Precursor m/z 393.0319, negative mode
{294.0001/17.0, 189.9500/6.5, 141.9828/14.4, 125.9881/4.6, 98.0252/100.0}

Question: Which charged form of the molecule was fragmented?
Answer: [M-H]-
Question: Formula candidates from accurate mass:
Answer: C11H14ClF3N2O8 (+0.3 ppm), C13H11ClF4N6S (+0.3 ppm), C17H15ClN2O5S (+0.4 ppm), C16H17Cl2FO6 (+1.4 ppm); 238 CHNOPSFCl formulas within 10 ppm
Question: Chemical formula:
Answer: C17H15ClN2O5S
Question: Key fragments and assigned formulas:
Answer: 294.0001 C13H9ClNO3S-; 98.0252 C4H4NO2-
Question: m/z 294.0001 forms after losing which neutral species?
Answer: C4H5NO2
Question: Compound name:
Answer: 3-chloro-N-{4-[(2,5-dioxopyrrolidin-1-yl)methyl]phenyl}-2-hydroxybenzene-1-sulfonamide
Question: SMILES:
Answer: O=C1CCC(=O)N1Cc1ccc(NS(=O)(=O)c2cccc(Cl)c2O)cc1
Question: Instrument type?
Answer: Bruker timsTOF Pro 2
Question: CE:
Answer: 40 eV
Question: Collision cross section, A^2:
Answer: 188.2
